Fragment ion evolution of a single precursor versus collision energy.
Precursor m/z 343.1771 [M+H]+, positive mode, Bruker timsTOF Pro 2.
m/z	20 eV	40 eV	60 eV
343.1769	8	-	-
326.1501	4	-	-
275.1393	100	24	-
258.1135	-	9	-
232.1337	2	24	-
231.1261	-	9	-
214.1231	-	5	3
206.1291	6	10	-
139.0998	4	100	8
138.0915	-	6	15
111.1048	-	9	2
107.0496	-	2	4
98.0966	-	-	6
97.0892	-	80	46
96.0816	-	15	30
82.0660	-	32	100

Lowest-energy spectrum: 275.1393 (C15H19N2O3+) on top. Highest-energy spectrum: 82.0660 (C5H8N+) on top.
{"fragments": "275.1393 C15H19N2O3+; 232.1337 C14H18NO2+; 206.1291 C11H16N3O+; 138.0915 C8H12NO+; 97.0892 C6H11N+; 96.0816 C6H10N+; 82.0660 C5H8N+", "formula": "C18H22N4O3", "name": "4-(2-oxo-2-{2-[(1H-pyrazol-1-yl)methyl]piperidin-1-yl}ethoxy)benzamide", "smiles": "NC(=O)c1ccc(OCC(=O)N2CCCCC2Cn2cccn2)cc1"}
